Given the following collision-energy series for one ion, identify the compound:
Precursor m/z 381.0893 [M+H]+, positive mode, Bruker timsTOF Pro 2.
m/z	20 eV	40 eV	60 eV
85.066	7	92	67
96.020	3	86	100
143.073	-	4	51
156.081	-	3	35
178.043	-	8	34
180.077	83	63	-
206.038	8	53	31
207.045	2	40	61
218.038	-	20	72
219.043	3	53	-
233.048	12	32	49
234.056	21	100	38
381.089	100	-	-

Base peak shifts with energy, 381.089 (C17H19Cl2N4O2+) first, then 96.020 (C3H2N3O+) at the top of the ramp.
FRAGMENTS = 180.077 C8H10N3O2+, 178.043 C10H9ClN+, 96.020 C3H2N3O+, 85.066 C5H9O+
FORMULA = C17H18Cl2N4O2
SMILES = O=C(c1cn(C2CCOCC2)nn1)N1CCCc2c(Cl)cc(Cl)cc21
NAME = 5,7-dichloro-1-[1-(oxan-4-yl)-1H-1,2,3-triazole-4-carbonyl]-1,2,3,4-tetrahydroquinoline
